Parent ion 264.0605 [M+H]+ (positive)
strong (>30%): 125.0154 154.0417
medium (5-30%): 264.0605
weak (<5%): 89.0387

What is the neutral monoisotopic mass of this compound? 263.0535
Formula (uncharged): C14H14ClNS
What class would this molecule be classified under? Thienopyridines
Give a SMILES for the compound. Clc1ccccc1CN1CCc2sccc2C1
Record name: ticlopidine
Instrument: Orbitrap ID-X
Collision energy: NCE 20/30/60 merged
